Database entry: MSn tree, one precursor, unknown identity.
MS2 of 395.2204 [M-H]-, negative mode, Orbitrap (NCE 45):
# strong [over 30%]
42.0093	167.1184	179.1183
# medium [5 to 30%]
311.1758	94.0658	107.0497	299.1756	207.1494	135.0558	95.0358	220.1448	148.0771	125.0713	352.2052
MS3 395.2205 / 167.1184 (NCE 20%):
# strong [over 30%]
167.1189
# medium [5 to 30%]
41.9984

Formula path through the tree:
C21H27N6O2-, minus C12H12N4O gives C9H15N2O-
1. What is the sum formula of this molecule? C21H28N6O2
2. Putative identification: N-[1-(3-phenylpropanoyl)piperidin-4-yl]-5H,6H,7H,8H,9H-[1,2,3,4]tetrazolo[1,5-a]azepine-7-carboxamide
3. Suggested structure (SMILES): O=C(NC1CCN(C(=O)CCc2ccccc2)CC1)C1CCc2nnnn2CC1
